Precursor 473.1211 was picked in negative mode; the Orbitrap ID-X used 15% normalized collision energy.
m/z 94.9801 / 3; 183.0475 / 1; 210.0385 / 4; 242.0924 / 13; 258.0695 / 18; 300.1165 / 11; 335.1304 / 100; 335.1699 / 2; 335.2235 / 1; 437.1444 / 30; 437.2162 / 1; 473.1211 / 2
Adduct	[M+Cl]-
Formula	C23H23FN4O2S
Rdbe	14
Smiles	S(C1=Nc2ccccc2C2=NC(C(C)C)C(=O)N12)C(CC)C(=O)Nc1ccc(F)cc1
